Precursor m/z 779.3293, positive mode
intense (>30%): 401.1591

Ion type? [2M+Na]+. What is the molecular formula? C21H22N4O3. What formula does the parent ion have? C42H44N8NaO6+. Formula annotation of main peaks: 401.1591 C21H22N4NaO3+. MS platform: Bruker timsTOF Pro 2. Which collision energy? 40 eV. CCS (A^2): 264.0.
